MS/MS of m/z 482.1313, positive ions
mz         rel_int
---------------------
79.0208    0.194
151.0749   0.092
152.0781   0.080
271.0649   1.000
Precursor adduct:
[M+H]+
Anyone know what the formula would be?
C23H23N5O3S2
Key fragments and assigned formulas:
271.0649 C13H11N4OS+
Seeing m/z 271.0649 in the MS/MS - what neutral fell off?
C10H13NO2S
Moieties:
ester; amide; thioether; benzene ring; indole; thiophene
Inferred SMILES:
CCOC(=O)c1c(NC(=O)CSc2nnc3c4ccccc4n(CC)c3n2)sc2c1CCC2
MS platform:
Orbitrap ID-X
CE:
NCE 20
